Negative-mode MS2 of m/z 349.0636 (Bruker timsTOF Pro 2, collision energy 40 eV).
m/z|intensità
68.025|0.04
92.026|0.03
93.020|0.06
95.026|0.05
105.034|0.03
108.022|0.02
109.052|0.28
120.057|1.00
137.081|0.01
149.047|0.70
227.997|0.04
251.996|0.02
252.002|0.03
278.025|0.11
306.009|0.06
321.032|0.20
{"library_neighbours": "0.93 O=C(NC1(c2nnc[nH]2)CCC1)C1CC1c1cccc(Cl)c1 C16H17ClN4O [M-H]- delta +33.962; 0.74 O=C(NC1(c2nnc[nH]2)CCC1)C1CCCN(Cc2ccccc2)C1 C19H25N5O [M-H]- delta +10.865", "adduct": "[M-H]-", "formula": "C16H16Cl2N4O", "smiles": "O=C(NC1(c2nnc[nH]2)CCC1)C1CC1c1ccc(Cl)c(Cl)c1"}
